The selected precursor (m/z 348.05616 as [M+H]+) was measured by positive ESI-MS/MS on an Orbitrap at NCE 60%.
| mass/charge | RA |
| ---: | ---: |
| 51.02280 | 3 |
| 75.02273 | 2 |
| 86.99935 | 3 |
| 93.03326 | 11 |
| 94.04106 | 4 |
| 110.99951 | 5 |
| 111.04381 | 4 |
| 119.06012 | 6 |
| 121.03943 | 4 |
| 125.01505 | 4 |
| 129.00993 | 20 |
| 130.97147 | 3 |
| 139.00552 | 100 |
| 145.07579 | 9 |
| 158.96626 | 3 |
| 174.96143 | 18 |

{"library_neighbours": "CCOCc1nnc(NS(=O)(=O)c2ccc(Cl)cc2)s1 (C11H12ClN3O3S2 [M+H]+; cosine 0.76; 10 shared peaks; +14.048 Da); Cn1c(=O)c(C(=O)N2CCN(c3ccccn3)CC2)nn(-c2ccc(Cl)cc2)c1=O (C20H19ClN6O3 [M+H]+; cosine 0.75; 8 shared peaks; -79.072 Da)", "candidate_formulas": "C8H18ClN5O4S2 (0.0 ppm), C14H7F6N3O (-1.3 ppm), C16H14ClN3O2S (-1.8 ppm), C11H17ClF2NO5P (-3.5 ppm), C13H14FNO7S (+4.0 ppm); 53 CHNOPSFCl formulas within 5 ppm", "formula": "C16H14ClN3O2S", "precursor_ion": "C16H15ClN3O2S+", "fragments": "174.96143 C6H4ClO2S+; 145.07579 C9H9N2+; 119.06012 C7H7N2+", "groups": "sulfonamide; benzene ring; imidazole; aryl chloride", "smiles": "O=S(=O)(c1ccccc1Cl)N1CC(n2cnc3ccccc32)C1"}
